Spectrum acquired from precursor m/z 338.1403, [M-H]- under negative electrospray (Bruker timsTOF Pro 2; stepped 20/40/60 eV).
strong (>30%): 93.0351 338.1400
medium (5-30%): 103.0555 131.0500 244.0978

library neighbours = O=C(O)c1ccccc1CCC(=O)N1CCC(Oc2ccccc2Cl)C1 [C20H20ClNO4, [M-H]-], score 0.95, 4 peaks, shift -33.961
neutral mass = 339.1471
formula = C20H21NO4
rdbe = 11
name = 2-{3-oxo-3-[(3R)-3-phenoxypyrrolidin-1-yl]propyl}benzoic acid
smiles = O=C(O)c1ccccc1CCC(=O)N1CCC(Oc2ccccc2)C1
